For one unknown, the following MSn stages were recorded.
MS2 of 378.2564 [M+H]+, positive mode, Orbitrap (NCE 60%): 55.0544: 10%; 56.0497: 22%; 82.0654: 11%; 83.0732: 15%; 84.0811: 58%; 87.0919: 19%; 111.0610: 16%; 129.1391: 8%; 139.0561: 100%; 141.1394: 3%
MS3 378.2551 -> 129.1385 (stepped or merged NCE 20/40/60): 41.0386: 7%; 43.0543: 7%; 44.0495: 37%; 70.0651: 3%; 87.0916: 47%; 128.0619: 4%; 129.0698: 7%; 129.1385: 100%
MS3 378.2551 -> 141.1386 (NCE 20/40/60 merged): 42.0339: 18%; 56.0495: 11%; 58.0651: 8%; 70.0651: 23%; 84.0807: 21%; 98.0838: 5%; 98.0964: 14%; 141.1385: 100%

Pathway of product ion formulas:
C21H33FN3O2+ -(C14H16FNO2)-> C7H17N2+
C21H33FN3O2+ -(C13H16FNO2)-> C8H17N2+
1. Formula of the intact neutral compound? C21H32FN3O2
2. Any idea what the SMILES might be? CC(Oc1cccc(F)c1)C(=O)N1CCC(N2CCN(C(C)C)CC2)CC1
